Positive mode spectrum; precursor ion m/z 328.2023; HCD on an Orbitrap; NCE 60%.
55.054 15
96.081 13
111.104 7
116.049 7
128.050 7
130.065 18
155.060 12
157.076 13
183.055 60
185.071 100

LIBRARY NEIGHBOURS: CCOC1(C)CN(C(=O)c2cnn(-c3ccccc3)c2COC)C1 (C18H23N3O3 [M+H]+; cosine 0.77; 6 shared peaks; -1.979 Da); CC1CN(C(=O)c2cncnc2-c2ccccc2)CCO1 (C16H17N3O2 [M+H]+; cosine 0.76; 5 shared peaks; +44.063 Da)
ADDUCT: [M+H]+
NEUTRAL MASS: 327.1947
FORMULA: C19H25N3O2
FRAGMENTS: 185.071 C11H9N2O+; 183.055 C11H7N2O+; 157.076 C10H9N2+; 96.081 C6H10N+; 55.054 C4H7+
GROUPS: amide; methoxy; benzene ring; piperidine; pyrazole
SMILES: COCc1c(C(=O)N2CC(C)CC(C)C2)cnn1-c1ccccc1
